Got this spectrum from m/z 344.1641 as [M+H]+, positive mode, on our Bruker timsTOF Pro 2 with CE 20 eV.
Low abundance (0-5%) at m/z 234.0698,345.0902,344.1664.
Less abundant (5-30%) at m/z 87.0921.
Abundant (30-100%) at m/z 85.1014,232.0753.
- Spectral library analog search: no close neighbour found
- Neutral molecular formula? C15H25N3O4S
- Any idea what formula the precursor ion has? C15H26N3O4S+
- Assign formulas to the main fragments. 232.0753 C8H14N3O3S+, 87.0921 C4H11N2+, 85.1014 C6H13+
- Give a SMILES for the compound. o1ccc(CS(=O)(=O)N2CCN(C(=O)C(C)(C)C(C)C)CC2)n1
